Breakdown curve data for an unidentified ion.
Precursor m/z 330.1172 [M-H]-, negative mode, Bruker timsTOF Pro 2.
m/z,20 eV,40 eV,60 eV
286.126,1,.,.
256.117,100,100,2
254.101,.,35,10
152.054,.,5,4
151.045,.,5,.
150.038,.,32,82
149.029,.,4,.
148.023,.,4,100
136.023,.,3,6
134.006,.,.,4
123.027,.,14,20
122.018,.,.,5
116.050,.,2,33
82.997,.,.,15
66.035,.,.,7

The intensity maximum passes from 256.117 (C16H18NS-) at low energy to 148.023 (C8H6NS-) at high energy.
Q: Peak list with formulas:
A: 256.117 C16H18NS-; 254.101 C16H16NS-; 150.038 C8H8NS-; 148.023 C8H6NS-; 123.027 C7H7S-; 116.050 C8H6N-; 82.997 C4H3S-
Q: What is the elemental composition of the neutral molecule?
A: C18H21NO3S
Q: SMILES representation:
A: Cc1ccccc1C(C(=O)O)N1CC(CO)C(c2ccsc2)C1
Q: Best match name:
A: 2-[(3S,4R)-3-(hydroxymethyl)-4-(thiophen-3-yl)pyrrolidin-1-yl]-2-(2-methylphenyl)acetic acid
